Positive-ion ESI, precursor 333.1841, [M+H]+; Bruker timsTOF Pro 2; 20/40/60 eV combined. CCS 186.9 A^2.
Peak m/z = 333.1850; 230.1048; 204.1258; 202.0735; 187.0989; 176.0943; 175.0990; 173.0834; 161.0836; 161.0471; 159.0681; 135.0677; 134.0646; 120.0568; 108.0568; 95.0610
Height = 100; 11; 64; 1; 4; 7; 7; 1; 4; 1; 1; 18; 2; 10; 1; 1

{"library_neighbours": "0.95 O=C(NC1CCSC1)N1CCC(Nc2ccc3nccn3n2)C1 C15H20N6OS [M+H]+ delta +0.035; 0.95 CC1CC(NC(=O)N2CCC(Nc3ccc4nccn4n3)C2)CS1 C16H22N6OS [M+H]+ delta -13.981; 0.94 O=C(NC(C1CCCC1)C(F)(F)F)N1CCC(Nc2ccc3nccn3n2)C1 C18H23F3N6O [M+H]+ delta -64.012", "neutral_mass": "332.1761", "formula": "C16H21FN6O", "rdbe": "9", "smiles": "O=C(NC1CCC(F)C1)N1CCC(Nc2ccc3nccn3n2)C1"}
